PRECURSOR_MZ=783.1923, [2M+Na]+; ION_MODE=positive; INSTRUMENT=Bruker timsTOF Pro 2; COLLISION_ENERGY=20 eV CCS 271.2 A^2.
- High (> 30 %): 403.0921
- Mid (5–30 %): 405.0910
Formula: C15H19F3N2O4S
Precursor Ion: C30H38F6N4NaO8S2+
